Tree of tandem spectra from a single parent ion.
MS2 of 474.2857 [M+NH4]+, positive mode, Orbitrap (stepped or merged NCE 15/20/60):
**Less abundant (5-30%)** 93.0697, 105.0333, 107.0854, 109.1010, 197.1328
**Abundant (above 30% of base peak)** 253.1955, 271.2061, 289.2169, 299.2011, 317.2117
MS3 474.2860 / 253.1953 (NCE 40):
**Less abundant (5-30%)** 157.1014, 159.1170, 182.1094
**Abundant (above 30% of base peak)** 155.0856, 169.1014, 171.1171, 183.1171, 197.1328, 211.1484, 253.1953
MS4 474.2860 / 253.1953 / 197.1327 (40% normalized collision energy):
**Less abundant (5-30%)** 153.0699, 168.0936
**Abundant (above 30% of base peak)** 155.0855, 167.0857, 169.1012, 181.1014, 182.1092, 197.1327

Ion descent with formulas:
C27H40NO6+, minus C8H15NO6 gives C19H25+, minus C4H8 gives C15H17+
- Assigned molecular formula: C27H36O6
- 2D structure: C=C1C(O)C(OC(=O)c2ccccc2)C2C(C)(C(=O)O)CCCC2(C)C1CCC(C)=CCO
